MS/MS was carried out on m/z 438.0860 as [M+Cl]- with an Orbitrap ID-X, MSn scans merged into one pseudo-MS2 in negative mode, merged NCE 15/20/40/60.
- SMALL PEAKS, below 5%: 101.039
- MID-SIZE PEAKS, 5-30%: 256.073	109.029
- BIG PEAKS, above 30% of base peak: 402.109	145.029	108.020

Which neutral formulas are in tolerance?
C22H17N3O5 (-0.6 ppm), C10H23ClF4N5O3P (+0.7 ppm), C16H28Cl2FNO3S (+3.7 ppm); 83 CHNOPSFCl formulas within 5 ppm
What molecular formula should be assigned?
C22H17N3O5
Top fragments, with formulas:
402.109 C22H16N3O5-; 256.073 C13H10N3O3-; 145.029 C9H5O2-; 109.029 C6H5O2-; 108.020 C4H2N3O-
Enter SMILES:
O=C(Nc1cnn(CC2COc3ccccc3O2)c1)c1cc(=O)c2ccccc2o1
